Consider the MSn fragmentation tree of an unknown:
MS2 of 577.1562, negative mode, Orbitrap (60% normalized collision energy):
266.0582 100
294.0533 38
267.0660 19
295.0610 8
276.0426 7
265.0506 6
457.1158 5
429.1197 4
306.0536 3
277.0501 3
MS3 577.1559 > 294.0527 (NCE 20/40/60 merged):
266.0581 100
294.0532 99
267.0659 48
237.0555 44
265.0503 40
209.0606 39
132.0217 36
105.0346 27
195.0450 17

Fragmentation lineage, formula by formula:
C27H29O14- -(C10H19O9)-> C17H10O5-
1. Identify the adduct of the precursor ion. [M-H]-
2. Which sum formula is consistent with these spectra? C27H30O14
3. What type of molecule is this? Phenylpropanoids and polyketides > Isoflavonoids
4. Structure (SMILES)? O=c1c(-c2ccc(OC3OC(CO)C(O)C(O)C3O)cc2)coc2c(C3OC(CO)C(O)C(O)C3O)c(O)ccc12
